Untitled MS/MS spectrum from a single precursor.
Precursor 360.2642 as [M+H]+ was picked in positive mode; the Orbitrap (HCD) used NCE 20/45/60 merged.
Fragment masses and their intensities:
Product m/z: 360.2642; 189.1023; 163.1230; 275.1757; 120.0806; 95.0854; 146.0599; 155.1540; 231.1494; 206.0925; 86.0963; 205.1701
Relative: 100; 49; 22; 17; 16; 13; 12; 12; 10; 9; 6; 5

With [M+H]+ as the ion type, we get M = 360.2642 - 1.0073 = 359.2569.
5 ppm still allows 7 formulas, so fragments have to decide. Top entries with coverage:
C21H33N3O2 -1.0 ppm, 100%
C14H33N9S -2.9 ppm, 53%
C14H30FN9O +3.3 ppm, 43%
Evidence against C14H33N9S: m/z 189.1023 is matched only by C11H13N2O+ from C21H33N3O2.
Going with C21H33N3O2 here - most fragments fit it, -1.0 ppm off, RDBE 7.
Product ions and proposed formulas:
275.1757 C16H23N2O2+, loss of C5H11N
189.1023 C11H13N2O+, loss of C10H21NO
163.1230 C10H15N2+, loss of C11H19NO2
120.0806 C8H10N+, loss of C13H24N2O2
95.0854 C7H11+, loss of C14H23N3O2
Output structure CC(C)N1CCN(c2ccc(C(=O)NCC3CCCCC3O)cc2)CC1, formula C21H33N3O2.
